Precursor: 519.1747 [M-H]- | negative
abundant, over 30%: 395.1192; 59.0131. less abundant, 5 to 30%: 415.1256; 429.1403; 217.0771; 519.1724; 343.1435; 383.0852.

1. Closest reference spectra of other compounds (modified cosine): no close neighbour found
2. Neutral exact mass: 520.1821
3. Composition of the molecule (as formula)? C26H27F3N2O6
4. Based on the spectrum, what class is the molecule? Indoles and derivatives / N-alkylindoles
5. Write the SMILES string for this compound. CC(C)(CO)c1cc2cc(NC(=O)C3(c4ccc5c(c4)OC(F)(F)O5)CC3)c(F)cc2n1CC(O)CO
6. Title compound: Tezacaftor
7. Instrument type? Orbitrap ID-X
8. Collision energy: NCE 30
